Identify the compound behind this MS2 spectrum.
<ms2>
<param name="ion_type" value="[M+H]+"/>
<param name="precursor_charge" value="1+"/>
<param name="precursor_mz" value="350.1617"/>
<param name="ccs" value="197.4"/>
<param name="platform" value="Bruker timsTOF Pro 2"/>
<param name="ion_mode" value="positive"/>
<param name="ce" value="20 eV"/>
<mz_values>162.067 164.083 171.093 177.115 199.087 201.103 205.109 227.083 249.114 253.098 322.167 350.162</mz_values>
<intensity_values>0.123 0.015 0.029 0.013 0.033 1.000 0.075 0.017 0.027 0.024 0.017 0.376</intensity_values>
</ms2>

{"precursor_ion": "C19H20N5O2+", "formula": "C19H19N5O2", "smiles": "C1C(c2cccc(C#N)c2)OCCN1Cc1cc(-c2cnn(C)c2)no1", "name": "3-(4-{[3-(1-methyl-1H-pyrazol-4-yl)-1,2-oxazol-5-yl]methyl}morpholin-2-yl)benzonitrile"}
